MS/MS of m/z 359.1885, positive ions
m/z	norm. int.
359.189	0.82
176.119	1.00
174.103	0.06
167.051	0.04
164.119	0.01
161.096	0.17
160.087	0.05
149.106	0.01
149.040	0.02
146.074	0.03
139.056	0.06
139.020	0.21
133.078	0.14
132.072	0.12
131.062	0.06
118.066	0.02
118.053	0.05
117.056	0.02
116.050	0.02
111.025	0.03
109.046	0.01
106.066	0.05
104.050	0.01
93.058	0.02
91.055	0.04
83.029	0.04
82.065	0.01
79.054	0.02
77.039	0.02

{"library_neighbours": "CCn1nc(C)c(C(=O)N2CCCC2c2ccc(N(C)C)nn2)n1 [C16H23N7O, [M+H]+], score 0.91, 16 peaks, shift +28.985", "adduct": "[M+H]+", "candidate_formulas": "C19H23FN4O2 (+2.0 ppm), C11H30N6O3S2 (-2.4 ppm), C14H32ClN2O4P (+6.7 ppm), C24H23FN2 (-9.2 ppm), C9H27FN10S2 (-9.3 ppm); 61 CHNOPSFCl formulas within 10 ppm", "formula": "C19H23FN4O2", "fragments": "167.051 C9H8FO2+; 160.087 C9H10N3+; 139.056 C8H8FO+; 139.020 C7H4FO2+; 91.055 C7H7+; 83.029 C5H4F+", "rdbe": "10", "smiles": "CCOc1c(F)cccc1C(=O)N1CCCC1c1ccc(N(C)C)nn1", "instrument": "Bruker timsTOF Pro 2", "collision_energy": "stepped 20/40/60 eV", "ccs": "182.3"}
